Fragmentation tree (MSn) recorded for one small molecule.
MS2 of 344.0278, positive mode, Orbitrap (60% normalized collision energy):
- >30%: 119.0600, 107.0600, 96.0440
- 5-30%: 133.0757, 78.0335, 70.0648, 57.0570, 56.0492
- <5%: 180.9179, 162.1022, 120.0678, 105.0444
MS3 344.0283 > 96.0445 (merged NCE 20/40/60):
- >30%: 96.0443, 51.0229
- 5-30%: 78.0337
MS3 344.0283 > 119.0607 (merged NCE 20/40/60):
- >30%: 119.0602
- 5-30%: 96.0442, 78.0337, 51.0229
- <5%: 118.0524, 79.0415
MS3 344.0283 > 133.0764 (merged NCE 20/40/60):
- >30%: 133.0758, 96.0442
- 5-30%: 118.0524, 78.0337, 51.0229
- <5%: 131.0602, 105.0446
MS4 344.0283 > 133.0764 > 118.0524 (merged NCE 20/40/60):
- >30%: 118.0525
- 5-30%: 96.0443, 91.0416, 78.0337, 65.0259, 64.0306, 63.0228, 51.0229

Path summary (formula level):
C13H15ClN3O2S2+ -(C6H8ClNO2S2)-> C7H7N2+
C13H15ClN3O2S2+ -(C5H6ClNO2S2)-> C8H9N2+ -(CH3)-> C7H6N2+
1. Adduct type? [M+H]+
2. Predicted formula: C13H14ClN3O2S2
3. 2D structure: CN(C1CN(c2ccccn2)C1)S(=O)(=O)c1ccc(Cl)s1
